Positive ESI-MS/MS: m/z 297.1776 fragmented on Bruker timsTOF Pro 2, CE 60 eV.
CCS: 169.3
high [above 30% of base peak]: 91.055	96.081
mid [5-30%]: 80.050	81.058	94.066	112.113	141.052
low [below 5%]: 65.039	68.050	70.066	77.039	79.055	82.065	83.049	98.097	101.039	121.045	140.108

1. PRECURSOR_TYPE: [M+H]+
2. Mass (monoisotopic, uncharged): 296.1700
3. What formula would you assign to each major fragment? 141.052 C8H7F2+, 96.081 C6H10N+, 94.066 C6H8N+, 91.055 C7H7+, 81.058 C5H7N+
4. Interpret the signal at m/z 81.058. C5H7N+
5. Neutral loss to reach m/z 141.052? C8H16N2O
6. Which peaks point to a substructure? 91.055 = benzyl/tropylium
7. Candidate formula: C16H22F2N2O
8. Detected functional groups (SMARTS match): amide; tertiary amine; benzene ring; piperidine
9. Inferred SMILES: CN1CCC(CC(=O)NC(c2ccccc2)C(F)F)CC1
